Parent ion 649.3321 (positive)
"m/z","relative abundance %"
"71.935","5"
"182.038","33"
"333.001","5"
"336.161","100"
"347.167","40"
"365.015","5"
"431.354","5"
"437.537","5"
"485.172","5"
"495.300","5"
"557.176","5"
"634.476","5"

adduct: [2M+Na]+
neutral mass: 313.1712
formula: C16H27NO3S
smiles: O=C(NCC1CCCCS1(=O)=O)C1CC1C1CCCCC1
instrument: Bruker timsTOF Pro 2
collision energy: 60 eV
ccs: 247.7
